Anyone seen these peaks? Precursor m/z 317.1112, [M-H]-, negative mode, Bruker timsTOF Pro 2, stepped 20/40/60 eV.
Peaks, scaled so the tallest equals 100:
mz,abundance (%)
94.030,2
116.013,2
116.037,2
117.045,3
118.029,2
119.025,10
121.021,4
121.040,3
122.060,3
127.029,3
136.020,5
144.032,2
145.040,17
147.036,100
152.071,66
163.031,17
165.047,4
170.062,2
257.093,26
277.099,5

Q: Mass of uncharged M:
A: 318.1191
Q: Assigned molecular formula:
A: C14H17F3N2O3
Q: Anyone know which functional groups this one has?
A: amide, pyridine, trifluoromethyl
Q: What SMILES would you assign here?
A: c1cc(CNC(=O)C2CCCOC2)c(OCC(F)(F)F)cn1
Q: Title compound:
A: N-{[3-(2,2,2-trifluoroethoxy)pyridin-4-yl]methyl}oxane-3-carboxamide
